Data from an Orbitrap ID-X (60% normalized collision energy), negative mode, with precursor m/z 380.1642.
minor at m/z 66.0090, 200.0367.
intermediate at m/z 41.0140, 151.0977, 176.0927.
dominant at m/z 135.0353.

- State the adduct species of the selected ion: [M-H]-
- Possible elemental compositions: C19H20FN7O (+0.4 ppm), C12H28N7O3PS (+0.7 ppm), C13H25ClF5N5 (-1.0 ppm), C15H29Cl2N5O2 (+4.3 ppm); 37 CHNOPSFCl formulas within 5 ppm
- Molecular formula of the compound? C19H20FN7O
- Which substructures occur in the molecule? aniline nitrogen, benzene ring, piperidine, furan, aryl fluoride
- Annotated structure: Fc1ccc(Nc2nc(NN=Cc3ccco3)nc(N3CCCCC3)n2)cc1
